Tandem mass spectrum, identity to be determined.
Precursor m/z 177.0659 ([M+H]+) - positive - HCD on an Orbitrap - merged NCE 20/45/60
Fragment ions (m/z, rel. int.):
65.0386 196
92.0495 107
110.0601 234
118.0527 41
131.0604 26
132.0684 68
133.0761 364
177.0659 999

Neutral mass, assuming [M+H]+: 177.0659 - 1.0073 = 176.0586 Da.
No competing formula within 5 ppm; C9H8N2O2 fits at +0.3 ppm with RDBE 7.
Going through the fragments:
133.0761 C8H9N2+, loss of carbon dioxide (CO2)
132.0684 C8H8N2+, loss of CHO2
118.0527 C7H6N2+, loss of C2H3O2
Likely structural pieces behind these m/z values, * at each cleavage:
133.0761 *c1cnc2cc(C)ccn12
132.0684 *c1cnc2cc(C)ccn12
118.0527 *c1ccn2c(*)cnc2c1
We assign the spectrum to 7-methylimidazo[1,2-a]pyridine-3-carboxylic acid, formula C9H8N2O2, SMILES Cc1ccn2c(C(=O)O)cnc2c1.
